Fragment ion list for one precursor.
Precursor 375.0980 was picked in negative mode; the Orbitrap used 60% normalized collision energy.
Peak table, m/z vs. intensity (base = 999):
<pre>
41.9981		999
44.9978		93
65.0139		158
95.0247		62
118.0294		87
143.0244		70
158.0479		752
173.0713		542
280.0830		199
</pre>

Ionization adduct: [M+Cl]-. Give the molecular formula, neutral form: C16H16N6O3. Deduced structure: c1c(NC(=O)c2cc(-c3cccc(OC)c3)n[nH]2)cnn1CC(N)=O. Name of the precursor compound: N-[1-(carbamoylmethyl)-1H-pyrazol-4-yl]-3-(3-methoxyphenyl)-1H-pyrazole-5-carboxamide.
